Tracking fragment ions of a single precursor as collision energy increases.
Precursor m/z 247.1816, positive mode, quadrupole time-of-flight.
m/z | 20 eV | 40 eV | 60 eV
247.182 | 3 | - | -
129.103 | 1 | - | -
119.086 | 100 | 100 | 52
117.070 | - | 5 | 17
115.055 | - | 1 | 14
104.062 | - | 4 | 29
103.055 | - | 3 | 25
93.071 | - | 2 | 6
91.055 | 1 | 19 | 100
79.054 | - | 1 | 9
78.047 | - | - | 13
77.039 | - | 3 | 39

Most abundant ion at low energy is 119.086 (C9H11+); at high energy it is 91.055 (C7H7+).
adduct	[M+H]+
fragments	119.086 C9H11+; 117.070 C9H9+; 115.055 C9H7+; 104.062 C8H8+; 103.055 C8H7+; 91.055 C7H7+; 78.047 C6H6+; 77.039 C6H5+
formula	C15H22N2O
smiles	C1CCCNC(=O)C1NCc1ccc(C)cc1C
